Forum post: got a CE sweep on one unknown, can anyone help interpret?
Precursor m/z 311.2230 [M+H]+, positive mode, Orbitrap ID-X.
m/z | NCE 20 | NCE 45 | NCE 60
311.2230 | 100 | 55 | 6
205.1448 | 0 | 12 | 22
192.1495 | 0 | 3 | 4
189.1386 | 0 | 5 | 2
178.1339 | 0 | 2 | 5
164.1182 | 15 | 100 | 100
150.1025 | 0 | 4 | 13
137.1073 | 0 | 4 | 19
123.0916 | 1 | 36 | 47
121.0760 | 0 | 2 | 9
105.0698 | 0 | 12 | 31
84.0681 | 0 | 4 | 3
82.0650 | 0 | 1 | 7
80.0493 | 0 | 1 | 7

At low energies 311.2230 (C19H27N4+) dominates the spectrum; 164.1182 (C9H14N3+) does so at high energies.
{"fragments": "205.1448 C11H17N4+; 164.1182 C9H14N3+; 150.1025 C8H12N3+; 123.0916 C7H11N2+; 105.0698 C8H9+", "formula": "C19H26N4", "name": "2,4,5-trimethyl-6-[4-(2-phenylethyl)piperazin-1-yl]pyrimidine", "smiles": "Cc1nc(C)c(C)c(N2CCN(CCc3ccccc3)CC2)n1"}
